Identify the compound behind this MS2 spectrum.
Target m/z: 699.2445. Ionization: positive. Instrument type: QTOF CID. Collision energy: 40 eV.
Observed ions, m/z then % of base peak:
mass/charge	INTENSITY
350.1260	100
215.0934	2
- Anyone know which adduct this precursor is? [2M+H]+
- neutral_monoisotopic_mass: 349.1175
- Can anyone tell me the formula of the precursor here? C36H31N10O6+
- Which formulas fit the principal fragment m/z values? 350.1260 C18H16N5O3+
- Suggest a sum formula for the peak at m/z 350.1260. C18H16N5O3+
- Anyone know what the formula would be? C18H15N5O3
- Determine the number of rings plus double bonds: 14
- Which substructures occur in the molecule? amide, benzene ring, furan
- Resolved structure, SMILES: o1cccc1-c1cc(C(=O)Nc2cccc(-c3nncn3CC)c2)no1
